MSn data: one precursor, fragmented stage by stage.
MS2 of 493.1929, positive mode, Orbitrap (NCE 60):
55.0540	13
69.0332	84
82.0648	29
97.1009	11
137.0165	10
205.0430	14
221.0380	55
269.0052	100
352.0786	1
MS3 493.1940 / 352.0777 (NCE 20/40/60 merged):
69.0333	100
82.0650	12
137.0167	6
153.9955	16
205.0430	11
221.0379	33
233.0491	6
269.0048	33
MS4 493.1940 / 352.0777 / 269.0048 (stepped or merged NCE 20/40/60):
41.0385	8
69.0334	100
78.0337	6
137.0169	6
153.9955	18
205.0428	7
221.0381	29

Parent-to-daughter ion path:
C23H33N4O4S2+, minus C8H15NO gives C15H18N3O3S2+, minus C5H9N gives C10H9N2O3S2+
Q: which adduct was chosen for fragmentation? [M+H]+
Identify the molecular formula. C23H32N4O4S2
Candidate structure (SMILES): Cc1sc(-c2noc(C3CC3)n2)cc1S(=O)(=O)N1CCC(C(=O)NC2CCC(C)CC2)CC1
